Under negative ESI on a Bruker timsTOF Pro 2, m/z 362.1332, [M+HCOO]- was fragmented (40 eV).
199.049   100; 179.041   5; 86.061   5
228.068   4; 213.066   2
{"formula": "C14H18F3N3O2", "fragments": "199.049 C9H6F3N2-; 179.041 C9H5F2N2-; 86.061 C4H8NO-", "rdbe": "6", "smiles": "Cn1c(CNC(C)(CO)CO)nc2cc(C(F)(F)F)ccc21"}
